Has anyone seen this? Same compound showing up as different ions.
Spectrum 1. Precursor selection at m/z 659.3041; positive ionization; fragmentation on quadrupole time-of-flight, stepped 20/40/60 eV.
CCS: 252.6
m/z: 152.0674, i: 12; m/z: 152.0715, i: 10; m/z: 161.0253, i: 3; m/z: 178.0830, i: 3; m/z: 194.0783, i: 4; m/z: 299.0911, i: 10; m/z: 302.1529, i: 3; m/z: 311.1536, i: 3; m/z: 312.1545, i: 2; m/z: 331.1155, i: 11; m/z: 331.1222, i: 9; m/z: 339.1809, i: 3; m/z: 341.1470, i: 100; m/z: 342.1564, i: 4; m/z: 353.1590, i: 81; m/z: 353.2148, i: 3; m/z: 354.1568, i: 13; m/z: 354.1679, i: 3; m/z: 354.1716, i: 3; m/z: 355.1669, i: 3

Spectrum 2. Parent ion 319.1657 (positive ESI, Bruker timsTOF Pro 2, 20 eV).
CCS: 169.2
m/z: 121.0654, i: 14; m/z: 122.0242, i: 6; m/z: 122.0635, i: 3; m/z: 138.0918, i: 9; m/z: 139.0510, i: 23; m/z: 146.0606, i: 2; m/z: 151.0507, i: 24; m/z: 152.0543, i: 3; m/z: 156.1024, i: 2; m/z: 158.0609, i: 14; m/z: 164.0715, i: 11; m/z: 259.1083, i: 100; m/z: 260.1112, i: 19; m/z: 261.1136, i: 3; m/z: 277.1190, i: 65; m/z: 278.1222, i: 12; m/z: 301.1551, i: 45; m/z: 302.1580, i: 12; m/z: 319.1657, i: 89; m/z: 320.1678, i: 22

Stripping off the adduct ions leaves 318.1574 from 659.3041 as [2M+Na]+, 318.1584 from 319.1657 as [M+H]+.
Formula: C17H22N2O4
Fragments: from the [2M+Na]+ precursor, 341.1470 C17H22N2NaO4+; 194.0783 C8H13NNaO3+; 152.0715 C8H10NO2+
Smiles: C1CC2(CCN1C(=O)c1ncccc1OC(C)C)CC2C(=O)O
